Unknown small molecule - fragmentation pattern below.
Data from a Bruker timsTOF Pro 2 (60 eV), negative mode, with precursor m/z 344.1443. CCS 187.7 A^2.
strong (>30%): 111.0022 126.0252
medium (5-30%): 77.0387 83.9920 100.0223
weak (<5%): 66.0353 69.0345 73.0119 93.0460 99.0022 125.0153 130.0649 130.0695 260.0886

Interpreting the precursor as [M-H]- gives M = 344.1443 + 1.0073, i.e. 345.1516 Da.
Accurate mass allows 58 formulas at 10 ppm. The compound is C18H23N3O2S (+1.4 ppm, 9 rings plus double bonds).
Main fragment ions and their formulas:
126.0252 C5H6N2S-, loss of C13H16NO2
111.0022 C4H3N2S-, loss of C14H19NO2
100.0223 C4H6NS-, loss of C14H16N2O2
99.0022 C3H3N2S-, loss of C15H19NO2
83.9920 C3H2NS-, loss of C15H20N2O2
77.0387 C6H5-, loss of C12H17N3O2S
Cleavage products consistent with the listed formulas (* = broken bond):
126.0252 *Nc1scnc1CC
111.0022 *Cc1ncsc1N*
100.0223 *Cc1ncsc1*
99.0022 *Nc1scnc1*
What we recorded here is N-(4-ethyl-1,3-thiazol-5-yl)-2-(4-hydroxypiperidin-1-yl)-2-phenylacetamide, with formula C18H23N3O2S and SMILES CCc1ncsc1NC(=O)C(c1ccccc1)N1CCC(O)CC1.
